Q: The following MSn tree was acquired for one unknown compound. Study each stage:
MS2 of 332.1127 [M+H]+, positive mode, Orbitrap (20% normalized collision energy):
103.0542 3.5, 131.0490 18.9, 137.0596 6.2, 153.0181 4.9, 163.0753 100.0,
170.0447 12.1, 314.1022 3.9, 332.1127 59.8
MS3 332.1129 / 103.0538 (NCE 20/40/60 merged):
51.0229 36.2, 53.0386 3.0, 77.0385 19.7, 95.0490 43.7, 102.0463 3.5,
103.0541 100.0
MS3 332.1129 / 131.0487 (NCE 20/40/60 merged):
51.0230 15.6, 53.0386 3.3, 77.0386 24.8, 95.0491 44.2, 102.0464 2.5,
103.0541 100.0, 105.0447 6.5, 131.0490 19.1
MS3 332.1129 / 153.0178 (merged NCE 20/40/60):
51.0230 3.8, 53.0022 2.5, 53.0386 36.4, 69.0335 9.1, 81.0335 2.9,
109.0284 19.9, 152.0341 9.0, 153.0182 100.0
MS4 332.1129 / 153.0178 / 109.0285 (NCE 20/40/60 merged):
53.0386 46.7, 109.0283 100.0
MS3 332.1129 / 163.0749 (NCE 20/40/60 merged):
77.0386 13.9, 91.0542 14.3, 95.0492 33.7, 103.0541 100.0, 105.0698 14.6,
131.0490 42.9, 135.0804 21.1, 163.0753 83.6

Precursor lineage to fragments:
C17H18NO6+, minus C9H11NO6 gives C8H7+
C17H18NO6+, minus C8H11NO5 gives C9H7O+
C17H18NO6+, minus C10H13NO2 gives C7H5O4+, minus CO2 gives C6H5O2+
C17H18NO6+, minus C7H7NO4 gives C10H11O2+
Formula: C17H17NO6
Smiles: COc1cccc2c1OCC(NC(=O)c1cc(C)c(C(=O)O)o1)C2
